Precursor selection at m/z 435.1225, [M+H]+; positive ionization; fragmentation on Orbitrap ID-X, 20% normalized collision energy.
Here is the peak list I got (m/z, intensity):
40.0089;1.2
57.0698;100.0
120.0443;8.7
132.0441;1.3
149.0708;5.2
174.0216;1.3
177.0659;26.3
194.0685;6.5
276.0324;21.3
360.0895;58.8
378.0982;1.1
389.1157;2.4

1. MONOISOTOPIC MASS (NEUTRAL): 434.1148
2. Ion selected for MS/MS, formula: C20H23N2O7S+
3. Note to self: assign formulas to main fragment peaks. 360.0895 C18H18NO5S+, 177.0659 C9H9N2O2+, 57.0698 C4H9+
4. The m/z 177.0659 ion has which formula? C9H9N2O2+
5. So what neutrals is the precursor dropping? C2H5NO2 (glycine) to 360.0895
6. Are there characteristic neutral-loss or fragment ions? 57.0698 = butyl cation
7. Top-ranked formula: C20H22N2O7S
8. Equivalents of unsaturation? 11
9. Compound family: Benzoic acids and derivatives
10. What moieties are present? carboxylic acid; ester; amide; aniline nitrogen; sulfonamide; benzene ring
11. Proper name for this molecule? Sivelestat
12. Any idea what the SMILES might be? CC(C)(C)C(=O)Oc1ccc(S(=O)(=O)Nc2ccccc2C(=O)NCC(=O)O)cc1
